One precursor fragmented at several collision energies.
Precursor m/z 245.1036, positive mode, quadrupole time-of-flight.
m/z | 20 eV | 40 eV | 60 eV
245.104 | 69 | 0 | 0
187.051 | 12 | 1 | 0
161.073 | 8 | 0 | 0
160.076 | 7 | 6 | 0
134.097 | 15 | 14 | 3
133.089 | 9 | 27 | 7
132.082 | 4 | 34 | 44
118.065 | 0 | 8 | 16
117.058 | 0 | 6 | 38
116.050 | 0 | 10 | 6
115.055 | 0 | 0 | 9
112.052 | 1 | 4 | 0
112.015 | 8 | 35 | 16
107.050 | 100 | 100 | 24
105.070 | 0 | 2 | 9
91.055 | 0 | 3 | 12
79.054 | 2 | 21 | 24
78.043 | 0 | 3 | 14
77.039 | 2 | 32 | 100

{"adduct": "[M+H]+", "fragments": "134.097 C9H12N+, 133.089 C9H11N+, 132.082 C9H10N+, 118.065 C8H8N+, 117.058 C8H7N+, 112.015 C3H2N3O2+, 91.055 C7H7+, 77.039 C6H5+", "formula": "C12H12N4O2", "smiles": "Cc1cccc2c1CCN2C(=O)c1nc(=O)[nH][nH]1"}
